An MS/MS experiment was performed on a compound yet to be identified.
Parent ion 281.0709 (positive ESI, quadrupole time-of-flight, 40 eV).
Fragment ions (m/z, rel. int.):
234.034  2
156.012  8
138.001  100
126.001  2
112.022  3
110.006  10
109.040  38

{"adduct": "[M+H]+", "formula": "C11H12N4O3S", "groups": "carboxylic acid, amide, pyrazole, thiazole", "smiles": "Cc1cc(C(=O)NCCc2nc(C(=O)O)cs2)n[nH]1"}
